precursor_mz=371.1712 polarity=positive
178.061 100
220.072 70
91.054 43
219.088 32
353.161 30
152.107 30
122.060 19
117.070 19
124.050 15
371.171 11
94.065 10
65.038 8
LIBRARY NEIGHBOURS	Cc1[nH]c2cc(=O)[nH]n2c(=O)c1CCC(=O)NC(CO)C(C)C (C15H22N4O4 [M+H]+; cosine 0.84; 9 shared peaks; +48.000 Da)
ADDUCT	[M+H]+
NEUTRAL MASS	370.1641
CANDIDATE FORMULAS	C15H27FO9 (0.0 ppm), C17H30ClF2O2P (-0.2 ppm), C19H22N4O4 (-0.5 ppm), C11H24ClFN8O3 (-1.3 ppm), C19H28ClFN2S (-1.8 ppm); 40 CHNOPSFCl formulas within 5 ppm
FORMULA	C19H22N4O4
FRAGMENTS	353.161 C19H21N4O3+; 220.072 C10H10N3O3+; 219.088 C10H11N4O2+; 178.061 C8H8N3O2+; 91.054 C7H7+
DIAGNOSTIC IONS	91.054 = benzyl/tropylium
RDBE	11
SMILES	C(Cc1c(C)[nH]c2cc(=O)[nH]n2c1=O)C(=O)NC(CO)Cc1ccccc1
INSTRUMENT	Orbitrap ID-X, MSn scans merged into one pseudo-MS2
COLLISION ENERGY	merged NCE 15/20/40/60
